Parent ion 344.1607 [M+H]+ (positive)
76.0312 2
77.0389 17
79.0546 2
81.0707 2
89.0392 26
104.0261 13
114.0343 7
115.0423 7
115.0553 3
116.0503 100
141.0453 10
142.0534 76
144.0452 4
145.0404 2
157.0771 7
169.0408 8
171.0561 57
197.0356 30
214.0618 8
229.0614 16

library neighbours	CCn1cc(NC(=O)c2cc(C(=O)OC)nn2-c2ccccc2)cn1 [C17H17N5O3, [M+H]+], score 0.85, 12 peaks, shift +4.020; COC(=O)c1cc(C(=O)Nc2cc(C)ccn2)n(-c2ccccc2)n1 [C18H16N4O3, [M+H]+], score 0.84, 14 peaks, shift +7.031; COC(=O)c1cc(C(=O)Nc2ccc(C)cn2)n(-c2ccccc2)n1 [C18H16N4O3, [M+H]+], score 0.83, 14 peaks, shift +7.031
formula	C18H21N3O4
diagnostic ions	77.0389 = phenyl
name	methyl 5-{[1-(oxolan-2-yl)ethyl]carbamoyl}-1-phenyl-1H-pyrazole-3-carboxylate
smiles	COC(=O)c1cc(C(=O)NC(C)C2CCCO2)n(-c2ccccc2)n1
instrument	Bruker timsTOF Pro 2
collision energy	60 eV
ccs	183.6
